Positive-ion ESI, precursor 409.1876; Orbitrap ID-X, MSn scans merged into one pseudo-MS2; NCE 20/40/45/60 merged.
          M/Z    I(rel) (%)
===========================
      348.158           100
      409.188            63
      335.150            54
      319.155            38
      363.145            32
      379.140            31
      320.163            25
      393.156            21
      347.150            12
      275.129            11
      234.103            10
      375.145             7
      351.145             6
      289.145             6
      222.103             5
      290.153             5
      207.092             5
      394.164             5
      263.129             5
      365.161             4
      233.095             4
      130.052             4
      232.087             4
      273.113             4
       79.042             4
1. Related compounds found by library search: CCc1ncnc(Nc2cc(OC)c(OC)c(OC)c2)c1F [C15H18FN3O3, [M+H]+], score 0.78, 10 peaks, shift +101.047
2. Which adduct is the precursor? [M+H]+
3. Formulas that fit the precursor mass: C22H24N4O4 (+1.4 ppm), C25H23F3N2 (-2.5 ppm), C10H24F4N10OS (+2.9 ppm), C16H26F2N4O6 (-4.2 ppm), C15H32F3N2O3PS (-4.9 ppm); 63 CHNOPSFCl formulas within 5 ppm
4. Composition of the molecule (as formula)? C22H24N4O4
5. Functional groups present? methoxy, benzene ring, pyridine, morpholine, pyrimidine
6. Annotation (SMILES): O(C)c1cc(-c2cc(-c3ccncc3)nc(N3CCOCC3)n2)cc(OC)c1OC
